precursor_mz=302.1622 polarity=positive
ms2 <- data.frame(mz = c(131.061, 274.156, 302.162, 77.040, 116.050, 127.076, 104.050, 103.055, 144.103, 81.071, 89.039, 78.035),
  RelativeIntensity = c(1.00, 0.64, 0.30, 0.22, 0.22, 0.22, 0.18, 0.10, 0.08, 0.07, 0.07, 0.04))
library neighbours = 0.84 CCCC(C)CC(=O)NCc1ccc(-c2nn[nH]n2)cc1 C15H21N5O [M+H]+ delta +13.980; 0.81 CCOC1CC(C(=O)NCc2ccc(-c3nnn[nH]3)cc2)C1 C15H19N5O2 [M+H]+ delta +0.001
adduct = [M+H]+
candidate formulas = C14H24ClN3O2 (-2.6 ppm), C15H19N5O2 (+3.5 ppm), C12H23N5O2S (-7.7 ppm); 22 CHNOPSFCl formulas within 10 ppm
formula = C15H19N5O2
fragments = 127.076 C7H11O2+, 116.050 C8H6N+, 77.040 C6H5+
groups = amide, benzene ring
smiles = O=C(CC1CCCOC1)NCc1ccc(-c2nnn[nH]2)cc1
instrument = Bruker timsTOF Pro 2
collision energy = stepped 20/40/60 eV
ccs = 177.4
